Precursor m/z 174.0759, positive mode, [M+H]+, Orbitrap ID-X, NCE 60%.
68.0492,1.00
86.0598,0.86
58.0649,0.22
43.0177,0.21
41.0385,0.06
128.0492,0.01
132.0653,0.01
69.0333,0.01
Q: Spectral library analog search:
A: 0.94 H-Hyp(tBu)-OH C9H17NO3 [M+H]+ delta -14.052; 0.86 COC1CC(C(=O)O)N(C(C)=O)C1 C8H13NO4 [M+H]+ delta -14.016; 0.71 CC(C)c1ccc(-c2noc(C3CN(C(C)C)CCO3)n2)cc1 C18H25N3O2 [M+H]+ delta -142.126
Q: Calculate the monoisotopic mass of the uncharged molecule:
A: 173.0688
Q: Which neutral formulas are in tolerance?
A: C7H11NO4 (-1.1 ppm)
Q: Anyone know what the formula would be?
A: C7H11NO4
Q: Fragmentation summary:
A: 86.0598 C4H8NO+, 68.0492 C4H6N+, 58.0649 C3H8N+, 43.0177 C2H3O+, 41.0385 C3H5+
Q: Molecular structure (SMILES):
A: C(=O)(O)C1CC(O)CN1C(C)=O
